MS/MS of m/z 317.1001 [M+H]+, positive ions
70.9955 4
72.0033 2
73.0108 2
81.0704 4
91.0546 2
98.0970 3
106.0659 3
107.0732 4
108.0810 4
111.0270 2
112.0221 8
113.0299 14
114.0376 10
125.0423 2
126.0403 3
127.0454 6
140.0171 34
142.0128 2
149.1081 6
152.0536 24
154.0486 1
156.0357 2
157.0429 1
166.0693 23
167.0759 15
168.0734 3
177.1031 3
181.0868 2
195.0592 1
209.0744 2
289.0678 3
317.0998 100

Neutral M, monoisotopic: 316.0915. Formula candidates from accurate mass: C16H11F3N4 (-2.4 ppm), C11H17N4O5P (-2.6 ppm), C13H20N2O3S2 (+4.1 ppm), C13H20F4S2 (-4.5 ppm), C13H15ClF2N4O (+8.2 ppm); 66 CHNOPSFCl formulas within 10 ppm. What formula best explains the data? C13H20N2O3S2. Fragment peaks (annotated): 140.0171 C6H6NOS+, 114.0376 C5H8NS+, 113.0299 C5H7NS+, 112.0221 C5H6NS+, 108.0810 C7H10N+, 107.0732 C7H9N+, 81.0704 C6H9+, 70.9955 C3H3S+. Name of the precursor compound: N-{[1-(methanesulfonylmethyl)cyclobutyl]methyl}-2,4-dimethyl-1,3-thiazole-5-carboxamide. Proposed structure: Cc1nc(C)c(C(=O)NCC2(CS(C)(=O)=O)CCC2)s1. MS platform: Bruker timsTOF Pro 2. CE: stepped 20/40/60 eV. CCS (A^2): 171.4.
